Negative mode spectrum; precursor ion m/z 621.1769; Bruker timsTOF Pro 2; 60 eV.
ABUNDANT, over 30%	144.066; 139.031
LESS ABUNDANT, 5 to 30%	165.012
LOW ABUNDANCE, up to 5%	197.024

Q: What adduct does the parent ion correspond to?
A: [2M-H]-
Q: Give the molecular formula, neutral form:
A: C15H18ClNO4
Q: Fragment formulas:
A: 165.012 C9H6ClO-; 144.066 C6H10NO3-; 139.031 C8H8Cl-
Q: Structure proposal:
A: c1cc(C)c(CC(=O)N2CCOC(CC(=O)O)C2)c(Cl)c1
